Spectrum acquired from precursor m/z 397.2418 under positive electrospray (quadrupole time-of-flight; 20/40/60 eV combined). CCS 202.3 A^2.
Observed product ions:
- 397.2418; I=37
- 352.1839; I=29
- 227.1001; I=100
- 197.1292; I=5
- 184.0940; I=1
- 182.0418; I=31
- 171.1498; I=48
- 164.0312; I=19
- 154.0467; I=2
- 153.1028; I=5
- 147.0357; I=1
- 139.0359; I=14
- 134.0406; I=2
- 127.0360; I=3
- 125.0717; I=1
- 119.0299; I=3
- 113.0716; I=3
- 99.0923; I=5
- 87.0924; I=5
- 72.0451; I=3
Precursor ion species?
[M+H]+
Give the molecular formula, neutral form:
C20H30F2N4O2
Precursor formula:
C20H31F2N4O2+
Inferred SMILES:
CN(C)C(CNC(=O)N1CCN(C2CCOCC2)CC1)c1c(F)cccc1F
